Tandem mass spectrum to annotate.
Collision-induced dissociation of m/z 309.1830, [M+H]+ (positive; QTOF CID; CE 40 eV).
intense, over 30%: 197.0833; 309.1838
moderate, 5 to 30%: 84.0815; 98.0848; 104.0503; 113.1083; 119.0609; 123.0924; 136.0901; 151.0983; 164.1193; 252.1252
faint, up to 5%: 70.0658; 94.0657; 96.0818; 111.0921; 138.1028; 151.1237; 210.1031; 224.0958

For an [M+H]+ ion, the uncharged species has mass 309.1830 - 1.0073 = 308.1757 Da.
Candidates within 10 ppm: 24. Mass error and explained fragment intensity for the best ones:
C17H20N6 +2.5 ppm, 95%
C13H25FN2O5 +3.2 ppm, 70%
C9H24N8O2S +4.6 ppm, 83%
Formula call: C17H20N6 | +2.5 ppm | RDBE 11
Product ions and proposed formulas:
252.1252 C14H14N5+, loss of C3H7N
224.0958 C12H10N5+, loss of C5H11N
197.0833 C11H9N4+, loss of C6H12N2
113.1083 C6H13N2+, loss of C11H8N4
98.0848 C5H10N2+, loss of C12H11N4
96.0818 C6H10N+, loss of C11H11N5
94.0657 C6H8N+, loss of C11H13N5
84.0815 C5H10N+, loss of C12H11N5
70.0658 C4H8N+, loss of C13H13N5
Substructure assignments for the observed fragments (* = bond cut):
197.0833 *c1ccc2nnc(-c3ccccc3)n2n1
113.1083 *N1CC(C)NC(C)C1
96.0818 *CC(C)NC(C)C*
70.0658 *C(C)NC(*)C
The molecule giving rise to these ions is CC1CN(c2ccc3nnc(-c4ccccc4)n3n2)CC(C)N1 (C17H20N6).
WARNING: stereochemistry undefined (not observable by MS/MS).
